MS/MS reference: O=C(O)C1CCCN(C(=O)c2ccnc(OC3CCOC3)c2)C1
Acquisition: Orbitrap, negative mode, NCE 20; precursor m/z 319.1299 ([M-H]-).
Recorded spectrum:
94.0292: 0.04 C5H4NO- | 249.0668: 0.07 |
275.1402: 0.68 C15H19N2O3- | 319.1301: 1.00 C16H19N2O5-
